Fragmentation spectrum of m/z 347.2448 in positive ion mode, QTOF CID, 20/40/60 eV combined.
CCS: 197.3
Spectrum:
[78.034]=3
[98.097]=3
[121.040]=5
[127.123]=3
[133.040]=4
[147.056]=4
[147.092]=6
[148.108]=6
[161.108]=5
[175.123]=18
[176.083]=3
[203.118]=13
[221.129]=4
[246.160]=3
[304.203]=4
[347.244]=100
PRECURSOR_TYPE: [M+H]+
Identify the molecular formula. C19H30N4O2
Can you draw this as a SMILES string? CC(O)CN1CCN(C(=O)c2ccnc(N3CCCCC3C)c2)CC1
